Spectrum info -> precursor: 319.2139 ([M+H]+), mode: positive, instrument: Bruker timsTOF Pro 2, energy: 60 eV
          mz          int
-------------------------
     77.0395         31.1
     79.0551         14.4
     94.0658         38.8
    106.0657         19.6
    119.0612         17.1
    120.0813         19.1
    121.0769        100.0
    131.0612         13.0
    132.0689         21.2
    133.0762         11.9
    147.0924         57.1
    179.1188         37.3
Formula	C17H26N4O2
Fragments	147.0924 C9H11N2+, 121.0769 C7H9N2+, 94.0658 C6H8N+
Smiles	c12nn(CCOC)cc1CCCC2NC(=O)N1CCC=C(C)C1
